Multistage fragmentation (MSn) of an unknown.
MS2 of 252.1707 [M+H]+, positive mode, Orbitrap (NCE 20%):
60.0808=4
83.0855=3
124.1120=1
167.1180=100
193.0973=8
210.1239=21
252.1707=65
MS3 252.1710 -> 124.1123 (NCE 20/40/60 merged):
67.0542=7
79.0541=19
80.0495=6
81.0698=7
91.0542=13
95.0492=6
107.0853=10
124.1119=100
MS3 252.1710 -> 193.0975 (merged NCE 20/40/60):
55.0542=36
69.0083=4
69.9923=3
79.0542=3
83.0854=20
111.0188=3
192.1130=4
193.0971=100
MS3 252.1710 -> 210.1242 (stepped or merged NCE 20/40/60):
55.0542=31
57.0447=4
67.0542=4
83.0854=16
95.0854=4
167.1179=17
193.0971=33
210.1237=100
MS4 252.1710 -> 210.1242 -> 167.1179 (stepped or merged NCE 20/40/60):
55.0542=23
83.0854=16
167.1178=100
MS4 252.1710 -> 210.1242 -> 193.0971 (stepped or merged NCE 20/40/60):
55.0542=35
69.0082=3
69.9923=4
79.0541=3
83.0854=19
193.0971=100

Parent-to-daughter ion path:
C13H22N3O2+ -(C5H8N2O2)-> C8H14N+
C13H22N3O2+ -(C3H9N)-> C10H13N2O2+
C13H22N3O2+ -(C3H6)-> C10H16N3O2+ -(CHNO)-> C9H15N2O+
C13H22N3O2+ -(C3H6)-> C10H16N3O2+ -(H3N)-> C10H13N2O2+
formula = C13H21N3O2
smiles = CC(C)NC(=O)Nc1cc(C2(C)CCCC2)on1
